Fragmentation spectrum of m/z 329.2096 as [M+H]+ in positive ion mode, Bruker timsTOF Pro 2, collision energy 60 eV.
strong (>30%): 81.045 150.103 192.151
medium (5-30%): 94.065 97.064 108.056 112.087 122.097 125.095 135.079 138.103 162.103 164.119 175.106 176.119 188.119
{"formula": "C17H24N6O", "smiles": "CC(C)c1n[nH]c(C2CN(C(=O)Cn3cccn3)CC2C2CC2)n1"}
